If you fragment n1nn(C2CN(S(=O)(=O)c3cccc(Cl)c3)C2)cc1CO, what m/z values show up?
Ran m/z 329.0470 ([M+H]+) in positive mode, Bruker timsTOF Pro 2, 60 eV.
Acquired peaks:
Major (over 30%) at m/z 111.0004.
Moderate (5 to 30%) at m/z 74.0164 [C6H2+]; 75.0239 [C6H3+]; 139.0068 [C4H3N4S+].
